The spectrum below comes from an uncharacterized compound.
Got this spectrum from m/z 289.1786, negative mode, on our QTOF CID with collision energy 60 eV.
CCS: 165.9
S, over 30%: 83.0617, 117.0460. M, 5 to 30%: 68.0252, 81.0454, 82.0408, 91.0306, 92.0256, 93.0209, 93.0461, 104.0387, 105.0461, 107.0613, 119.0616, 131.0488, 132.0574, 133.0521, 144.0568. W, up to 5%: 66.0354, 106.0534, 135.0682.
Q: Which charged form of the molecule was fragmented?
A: [M-H]-
Q: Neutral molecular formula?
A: C14H22N6O
Q: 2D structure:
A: CCCn1ncnc1CN1CC(OC)CC1c1ncc[nH]1
